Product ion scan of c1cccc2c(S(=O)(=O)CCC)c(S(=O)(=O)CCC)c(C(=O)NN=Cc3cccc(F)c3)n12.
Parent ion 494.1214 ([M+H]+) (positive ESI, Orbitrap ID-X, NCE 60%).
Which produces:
ABUNDANT, over 30%: 208.006, 250.053 [C12H12NO3S+] | LESS ABUNDANT, 5 to 30%: 116.049, 117.057, 122.006, 131.073, 132.044 [C8H6NO+], 136.021, 144.044, 146.006, 164.016, 176.034, 227.978, 253.958 | LOW ABUNDANCE, up to 5%: 93.057, 143.036, 148.021, 173.029, 187.045, 206.063 [C11H12NOS+]
